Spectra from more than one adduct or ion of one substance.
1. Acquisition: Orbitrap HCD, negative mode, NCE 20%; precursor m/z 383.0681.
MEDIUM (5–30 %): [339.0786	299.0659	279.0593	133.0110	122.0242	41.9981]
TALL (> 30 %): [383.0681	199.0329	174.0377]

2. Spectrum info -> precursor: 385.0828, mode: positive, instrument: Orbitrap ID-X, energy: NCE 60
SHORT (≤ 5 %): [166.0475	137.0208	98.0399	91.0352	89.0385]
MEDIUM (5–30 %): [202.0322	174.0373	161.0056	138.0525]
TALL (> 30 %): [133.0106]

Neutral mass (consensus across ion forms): 384.0754 from 383.0681 as [M-H]-; 384.0755 from 385.0828 as [M+H]+
- What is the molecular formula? C17H15F3N2O3S
- Give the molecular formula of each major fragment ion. from the [M-H]- precursor, 339.0786 C16H14F3N2OS-; 279.0593 C16H11N2OS-; 174.0377 C7H6F2NO2-; 133.0110 C5H3F2O2-; 41.9981 CNO-
- Proposed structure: Cc1nc(-c2ccccc2)c(C(=O)N2CC(C(=O)O)C(C(F)(F)F)C2)s1
